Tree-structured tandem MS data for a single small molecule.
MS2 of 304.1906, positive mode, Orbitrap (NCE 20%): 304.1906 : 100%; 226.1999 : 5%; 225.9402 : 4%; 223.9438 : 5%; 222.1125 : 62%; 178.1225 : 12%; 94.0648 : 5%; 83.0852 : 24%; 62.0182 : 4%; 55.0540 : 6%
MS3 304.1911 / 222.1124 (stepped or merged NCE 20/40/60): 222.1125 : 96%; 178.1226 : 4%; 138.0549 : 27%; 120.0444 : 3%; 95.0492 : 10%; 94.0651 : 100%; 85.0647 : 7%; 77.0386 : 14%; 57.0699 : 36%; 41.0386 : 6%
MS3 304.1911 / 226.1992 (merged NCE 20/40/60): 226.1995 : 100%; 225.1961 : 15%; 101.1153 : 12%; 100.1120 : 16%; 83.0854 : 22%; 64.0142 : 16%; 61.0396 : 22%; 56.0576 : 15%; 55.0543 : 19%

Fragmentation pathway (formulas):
C18H26NO3+, minus C6H10 gives C12H16NO3+
- In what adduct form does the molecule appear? [M+H]+
- What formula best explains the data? C18H25NO3
- Deduced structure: C1CCCC(OC(=O)c2ccc(NC(=O)CCCC)cc2)C1
